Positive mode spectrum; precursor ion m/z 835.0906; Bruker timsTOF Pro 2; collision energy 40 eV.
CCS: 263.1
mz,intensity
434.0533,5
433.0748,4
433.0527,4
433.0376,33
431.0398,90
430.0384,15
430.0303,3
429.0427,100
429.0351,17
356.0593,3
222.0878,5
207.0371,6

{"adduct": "[2M+Na]+", "formula": "C16H20Cl2N2O4S"}
